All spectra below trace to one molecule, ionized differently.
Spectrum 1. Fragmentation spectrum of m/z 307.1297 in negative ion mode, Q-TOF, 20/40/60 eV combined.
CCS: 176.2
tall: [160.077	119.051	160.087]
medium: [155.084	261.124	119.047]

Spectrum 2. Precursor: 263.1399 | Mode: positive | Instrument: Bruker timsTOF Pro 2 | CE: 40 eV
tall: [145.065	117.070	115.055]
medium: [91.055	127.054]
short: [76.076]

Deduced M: 262.1315 from 307.1297 as [M+HCOO]-, 262.1326 from 263.1399 as [M+H]+.
1. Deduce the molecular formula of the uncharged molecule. C14H18N2O3
2. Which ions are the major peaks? from the [M+HCOO]- precursor, 261.124 C14H17N2O3-, 160.077 C10H10NO-, 119.051 C8H7O-
3. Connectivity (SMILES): C(=O)(NC(C)CO)NC(C)c1cc2ccccc2o1
4. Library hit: 1-[1-(1-benzofuran-2-yl)ethyl]-3-(1-hydroxypropan-2-yl)urea
